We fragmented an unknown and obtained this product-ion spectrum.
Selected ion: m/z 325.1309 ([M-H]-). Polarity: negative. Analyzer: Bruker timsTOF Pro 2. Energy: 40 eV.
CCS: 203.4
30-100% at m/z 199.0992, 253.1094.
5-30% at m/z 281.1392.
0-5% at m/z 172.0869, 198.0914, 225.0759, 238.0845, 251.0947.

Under [M-H]-, neutral M equals 325.1309 + 1.0073 = 326.1382 Da.
Mass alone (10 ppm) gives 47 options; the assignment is C17H18N4O3, error +0.9 ppm, RDBE 11.
What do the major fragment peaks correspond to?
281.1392 C16H17N4O-, loss of carbon dioxide (CO2)
253.1094 C14H13N4O-, loss of C3H4O2
199.0992 C11H11N4-, loss of C6H6O3
Taken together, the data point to O=C(O)C1(C(=O)Nc2cccc(-c3nc(C4CC4)n[nH]3)c2)CCC1 (C17H18N4O3).
